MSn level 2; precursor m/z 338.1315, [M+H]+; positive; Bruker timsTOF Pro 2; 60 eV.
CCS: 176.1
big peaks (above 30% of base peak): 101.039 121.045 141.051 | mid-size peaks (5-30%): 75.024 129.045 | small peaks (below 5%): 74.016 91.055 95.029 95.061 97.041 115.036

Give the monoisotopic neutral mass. 337.1238
Note: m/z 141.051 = C8H7F2+
Which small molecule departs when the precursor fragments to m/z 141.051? C8H11N3O3
Identify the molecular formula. C16H17F2N3O3
Proposed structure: Cc1noc(COC2CN(C(=O)C(C)c3c(F)cccc3F)C2)n1
